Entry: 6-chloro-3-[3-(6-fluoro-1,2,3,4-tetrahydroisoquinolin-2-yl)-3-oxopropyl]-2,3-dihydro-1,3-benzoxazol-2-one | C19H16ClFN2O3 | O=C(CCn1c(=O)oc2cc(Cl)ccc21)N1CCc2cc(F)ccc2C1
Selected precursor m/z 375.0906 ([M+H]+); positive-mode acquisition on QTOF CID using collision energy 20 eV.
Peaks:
High [> 30 %]: m/z 224.011 [C10H7ClNO3+], 375.091 [C19H17ClFN2O3+]
Mid [5–30 %]: m/z 182.001, 206.098 [C12H13FNO+], 152.088 [C9H11FN+]
